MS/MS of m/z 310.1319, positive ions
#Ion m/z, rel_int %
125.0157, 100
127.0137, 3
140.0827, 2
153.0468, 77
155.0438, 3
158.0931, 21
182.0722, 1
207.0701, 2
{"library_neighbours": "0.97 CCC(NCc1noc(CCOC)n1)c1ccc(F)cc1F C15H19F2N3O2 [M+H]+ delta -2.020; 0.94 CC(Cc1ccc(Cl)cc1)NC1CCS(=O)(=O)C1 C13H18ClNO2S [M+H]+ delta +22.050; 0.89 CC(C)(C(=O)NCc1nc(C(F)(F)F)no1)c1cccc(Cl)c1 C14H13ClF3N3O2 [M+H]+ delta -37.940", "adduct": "[M+NH4]+", "neutral_mass": "292.0979", "formula": "C15H17ClN2O2", "diagnostic_ions": "125.0157 = chlorobenzyl", "groups": "amide; lactam; benzene ring; aryl chloride", "name": "6-(5-chloro-2,3-dihydro-1H-indole-1-carbonyl)-1-methylpiperidin-2-one", "smiles": "c1(Cl)ccc2c(c1)CCN2C(=O)C1CCCC(=O)N1C", "instrument": "Bruker timsTOF Pro 2", "collision_energy": "20 eV", "ccs": "240.3"}
